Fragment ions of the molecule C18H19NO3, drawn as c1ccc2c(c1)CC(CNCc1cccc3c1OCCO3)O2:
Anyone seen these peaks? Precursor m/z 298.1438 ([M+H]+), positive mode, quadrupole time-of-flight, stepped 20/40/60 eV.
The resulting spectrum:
77.0388 13
91.0545 5
93.0703 3
103.0546 5
105.0338 7
121.0650 3
149.0604 100
298.1447 4
Collision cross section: 170.5
